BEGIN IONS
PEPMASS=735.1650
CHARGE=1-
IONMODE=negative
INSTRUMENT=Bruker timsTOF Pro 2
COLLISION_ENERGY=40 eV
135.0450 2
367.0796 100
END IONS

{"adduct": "[2M-H]-", "formula": "C16H20N2O4S2", "precursor_ion": "C32H39N4O8S4-", "smiles": "CC(C)(C)c1csc(CNS(=O)(=O)Cc2ccc(C(=O)O)cc2)n1"}
